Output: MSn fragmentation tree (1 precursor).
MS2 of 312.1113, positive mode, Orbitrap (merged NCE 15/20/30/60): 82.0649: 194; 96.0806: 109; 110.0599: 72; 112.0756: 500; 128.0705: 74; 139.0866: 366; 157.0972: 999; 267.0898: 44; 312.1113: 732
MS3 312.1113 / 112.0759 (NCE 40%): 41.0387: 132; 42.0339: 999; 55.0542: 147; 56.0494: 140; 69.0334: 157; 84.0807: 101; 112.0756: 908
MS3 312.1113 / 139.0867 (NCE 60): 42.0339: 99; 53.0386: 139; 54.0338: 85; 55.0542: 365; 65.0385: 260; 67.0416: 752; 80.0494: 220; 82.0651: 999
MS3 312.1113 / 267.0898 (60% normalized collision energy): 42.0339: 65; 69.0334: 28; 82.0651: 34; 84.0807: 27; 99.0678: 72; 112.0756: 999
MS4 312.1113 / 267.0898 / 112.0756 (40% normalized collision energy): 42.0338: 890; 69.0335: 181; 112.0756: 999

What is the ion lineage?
C14H19ClN3O3+, minus C8H9ClN2O2 gives C6H10NO+
C14H19ClN3O3+, minus C7H8ClNO2 gives C7H11N2O+
C14H19ClN3O3+, minus CH3NO gives C13H16ClN2O2+, minus C7H6ClNO gives C6H10NO+
1. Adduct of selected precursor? [M+H]+
2. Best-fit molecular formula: C14H18ClN3O3
3. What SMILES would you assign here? NC(=O)C1(O)CCCN(CC(=O)Nc2ccccc2Cl)C1
